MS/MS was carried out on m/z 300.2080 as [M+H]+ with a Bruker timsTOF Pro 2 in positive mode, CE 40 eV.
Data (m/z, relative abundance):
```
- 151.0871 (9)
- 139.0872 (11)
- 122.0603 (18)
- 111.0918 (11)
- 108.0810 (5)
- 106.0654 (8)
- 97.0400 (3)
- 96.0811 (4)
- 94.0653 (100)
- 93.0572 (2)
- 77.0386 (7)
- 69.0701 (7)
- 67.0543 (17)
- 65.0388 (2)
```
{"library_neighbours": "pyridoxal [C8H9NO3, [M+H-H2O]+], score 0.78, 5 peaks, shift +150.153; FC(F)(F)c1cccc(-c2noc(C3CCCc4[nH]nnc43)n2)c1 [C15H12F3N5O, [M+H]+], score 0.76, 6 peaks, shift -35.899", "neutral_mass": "299.1998", "formula": "C18H25N3O", "precursor_ion": "C18H26N3O+", "rdbe": "8", "smiles": "CC1CC(C#N)(C(=O)NCC(Nc2ccccc2)C(C)C)C1"}
